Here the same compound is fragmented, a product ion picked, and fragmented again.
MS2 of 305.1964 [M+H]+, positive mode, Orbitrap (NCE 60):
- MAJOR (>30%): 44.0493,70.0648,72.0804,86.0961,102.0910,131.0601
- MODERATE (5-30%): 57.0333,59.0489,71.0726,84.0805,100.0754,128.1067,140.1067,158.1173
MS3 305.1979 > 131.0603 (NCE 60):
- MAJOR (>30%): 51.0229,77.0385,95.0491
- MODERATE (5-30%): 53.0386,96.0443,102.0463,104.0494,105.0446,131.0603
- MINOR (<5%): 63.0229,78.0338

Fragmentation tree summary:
C16H25N4O2+ -(C8H18N2O2)-> C8H7N2+
What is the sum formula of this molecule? C16H24N4O2. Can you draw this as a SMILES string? n1cc2c(CNCC3(CO)COCC(C)N3C)cccc2[nH]1.
